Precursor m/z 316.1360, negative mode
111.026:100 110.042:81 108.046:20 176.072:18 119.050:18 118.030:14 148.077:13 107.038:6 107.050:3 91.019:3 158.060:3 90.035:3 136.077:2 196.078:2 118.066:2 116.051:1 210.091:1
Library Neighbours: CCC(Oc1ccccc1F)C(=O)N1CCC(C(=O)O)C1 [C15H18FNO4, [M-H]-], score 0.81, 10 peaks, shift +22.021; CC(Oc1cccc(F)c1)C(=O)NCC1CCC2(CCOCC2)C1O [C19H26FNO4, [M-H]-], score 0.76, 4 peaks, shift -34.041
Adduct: [M-H]-
Neutral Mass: 317.1427
Formula: C18H20FNO3
Smiles: C(Cc1ccccc1O)NC(=O)C(CC)Oc1ccccc1F
Name: 2-(2-fluorophenoxy)-N-[2-(2-hydroxyphenyl)ethyl]butanamide
Instrument: Bruker timsTOF Pro 2
Collision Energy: 40 eV
Ccs: 173.9
